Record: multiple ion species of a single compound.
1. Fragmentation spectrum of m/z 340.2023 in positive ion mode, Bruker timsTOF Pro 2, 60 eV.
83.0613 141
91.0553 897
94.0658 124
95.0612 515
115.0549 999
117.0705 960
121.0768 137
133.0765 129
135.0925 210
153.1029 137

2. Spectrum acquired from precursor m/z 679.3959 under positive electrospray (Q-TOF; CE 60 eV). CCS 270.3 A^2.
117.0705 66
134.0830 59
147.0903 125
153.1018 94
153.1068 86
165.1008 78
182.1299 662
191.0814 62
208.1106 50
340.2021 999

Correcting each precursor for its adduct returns 339.1950 from 340.2023 as [M+H]+, 339.1943 from 679.3959 as [2M+H]+.
- Proposed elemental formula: C20H25N3O2
- Assign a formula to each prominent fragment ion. from the [M+H]+ precursor, 135.0925 C8H11N2+, 117.0705 C9H9+, 115.0549 C9H7+, 95.0612 C5H7N2+, 91.0553 C7H7+
- What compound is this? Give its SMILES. C(=Cc1ccccc1)CCC(=O)N1CC(CO)C(c2cnn(C)c2)C1
